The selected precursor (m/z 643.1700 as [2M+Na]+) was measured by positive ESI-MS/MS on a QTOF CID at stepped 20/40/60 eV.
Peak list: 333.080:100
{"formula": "C13H15FN4O2S", "precursor_ion": "C26H30F2N8NaO4S2+"}
